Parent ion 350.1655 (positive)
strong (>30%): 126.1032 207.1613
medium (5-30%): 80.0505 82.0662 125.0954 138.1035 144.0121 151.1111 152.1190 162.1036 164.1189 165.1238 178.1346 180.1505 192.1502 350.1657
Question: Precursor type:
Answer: [M+H]+
Question: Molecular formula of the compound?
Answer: C16H23N5O2S
Question: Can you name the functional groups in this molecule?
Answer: sulfonamide, pyridine, piperidine
Question: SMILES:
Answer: CC(C)c1nc(CC2CCN(S(=O)(=O)c3cccnc3)CC2)n[nH]1
Question: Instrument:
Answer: Bruker timsTOF Pro 2
Question: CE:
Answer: 40 eV
Question: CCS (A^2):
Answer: 180.9
